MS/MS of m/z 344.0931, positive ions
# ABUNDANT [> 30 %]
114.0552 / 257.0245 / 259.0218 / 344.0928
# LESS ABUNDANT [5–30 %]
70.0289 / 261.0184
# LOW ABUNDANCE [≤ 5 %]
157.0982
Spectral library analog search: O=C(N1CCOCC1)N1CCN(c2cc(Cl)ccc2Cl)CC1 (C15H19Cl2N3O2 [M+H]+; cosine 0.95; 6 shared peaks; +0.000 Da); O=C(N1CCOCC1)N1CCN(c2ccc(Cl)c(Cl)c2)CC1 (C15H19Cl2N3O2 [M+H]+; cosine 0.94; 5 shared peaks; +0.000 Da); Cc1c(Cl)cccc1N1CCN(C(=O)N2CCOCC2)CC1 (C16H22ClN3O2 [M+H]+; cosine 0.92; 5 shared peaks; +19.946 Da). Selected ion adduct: [M+H]+. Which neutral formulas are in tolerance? C14H10F5N5 (+0.5 ppm), C15H19Cl2N3O2 (+1.1 ppm), C13H14F5NO4 (+4.4 ppm), C7H15F5N5O3P (+7.5 ppm), C14H10FN7O3 (+8.5 ppm); 89 CHNOPSFCl formulas within 10 ppm. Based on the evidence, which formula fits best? C15H19Cl2N3O2. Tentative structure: O=C(N1CCOCC1)N1CCN(c2cccc(Cl)c2Cl)CC1. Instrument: Bruker timsTOF Pro 2. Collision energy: 20 eV. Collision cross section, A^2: 174.6.
